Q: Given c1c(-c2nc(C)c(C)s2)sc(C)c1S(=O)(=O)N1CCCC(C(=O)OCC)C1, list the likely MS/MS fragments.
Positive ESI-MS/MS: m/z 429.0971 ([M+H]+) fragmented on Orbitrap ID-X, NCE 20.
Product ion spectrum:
strong (>30%): 429.0971 [C18H25N2O4S3+]
medium (5-30%): 383.0551 [C16H19N2O3S3+] 319.0930 355.0594 [C15H19N2O2S3+] 209.0323 [C10H11NS2+] 220.0636 [C8H14NO4S+] 208.0248 [C10H10NS2+]
